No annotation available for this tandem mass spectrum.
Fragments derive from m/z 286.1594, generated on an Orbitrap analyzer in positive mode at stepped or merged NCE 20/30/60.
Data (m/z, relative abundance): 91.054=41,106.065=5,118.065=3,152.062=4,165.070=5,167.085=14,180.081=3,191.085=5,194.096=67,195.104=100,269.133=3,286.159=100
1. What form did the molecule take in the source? [M+H-H2O]+
2. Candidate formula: C21H21NO
3. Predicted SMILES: NC(Cc1ccccc1)C(O)(c1ccccc1)c1ccccc1
